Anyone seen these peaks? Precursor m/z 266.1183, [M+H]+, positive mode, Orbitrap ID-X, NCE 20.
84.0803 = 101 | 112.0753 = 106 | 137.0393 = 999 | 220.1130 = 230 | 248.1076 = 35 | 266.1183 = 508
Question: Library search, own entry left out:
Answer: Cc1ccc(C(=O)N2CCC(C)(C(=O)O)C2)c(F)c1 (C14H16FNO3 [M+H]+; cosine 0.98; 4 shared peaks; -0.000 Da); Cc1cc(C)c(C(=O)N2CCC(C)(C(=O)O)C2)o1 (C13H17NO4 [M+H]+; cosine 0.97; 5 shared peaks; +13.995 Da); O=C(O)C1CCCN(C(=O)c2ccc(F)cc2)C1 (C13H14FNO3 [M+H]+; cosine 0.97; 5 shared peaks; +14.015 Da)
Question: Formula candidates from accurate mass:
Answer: C14H16FNO3 (-1.5 ppm), C8H17FN5O2P (+2.4 ppm), C7H16FN7OS (-4.1 ppm); 10 CHNOPSFCl formulas within 5 ppm
Question: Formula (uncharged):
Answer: C14H16FNO3
Question: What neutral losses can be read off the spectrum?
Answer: H2O (water) to 248.1076; CH2O2 (formic acid (or H2O + CO)) to 220.1130
Question: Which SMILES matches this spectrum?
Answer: Cc1ccc(C(=O)N2CCC(C)(C(=O)O)C2)cc1F
